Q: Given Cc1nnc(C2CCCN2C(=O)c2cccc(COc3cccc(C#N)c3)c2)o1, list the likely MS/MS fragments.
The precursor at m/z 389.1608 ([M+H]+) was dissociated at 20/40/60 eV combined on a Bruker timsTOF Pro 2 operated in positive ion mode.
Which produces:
n|MZ|abundance %|Ion
1|389.161|17|C22H21N4O3+
2|305.129|16|C19H17N2O2+
3|270.124|14|C15H16N3O2+
4|236.071|100|C15H10NO2+
5|186.092|6|C12H12NO+
6|160.040|5|C9H6NO2+
7|118.042|55|
8|90.047|37|C7H6+
9|89.039|9|C7H5+
CCS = 187.0
